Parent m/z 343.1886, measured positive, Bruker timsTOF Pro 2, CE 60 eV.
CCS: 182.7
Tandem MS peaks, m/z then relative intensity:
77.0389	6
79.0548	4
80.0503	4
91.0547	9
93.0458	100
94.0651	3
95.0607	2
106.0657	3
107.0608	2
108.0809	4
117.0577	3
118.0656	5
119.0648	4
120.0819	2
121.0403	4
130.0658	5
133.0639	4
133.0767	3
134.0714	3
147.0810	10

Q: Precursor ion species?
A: [M+H]+
Q: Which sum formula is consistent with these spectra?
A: C17H22N6O2
Q: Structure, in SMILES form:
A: COCc1n[nH]c(C2CN(C(=O)c3cnc(C)cn3)CC2C2CC2)n1
